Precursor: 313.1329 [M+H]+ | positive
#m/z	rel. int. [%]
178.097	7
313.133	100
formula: C13H20N4O3S
smiles: COc1ccnc(N2CCC(N(C)S(=O)(=O)C3CC3)C2)n1
name: N-[1-(4-methoxypyrimidin-2-yl)pyrrolidin-3-yl]-N-methylcyclopropanesulfonamide
instrument: Orbitrap ID-X
collision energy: 20% (normalized)
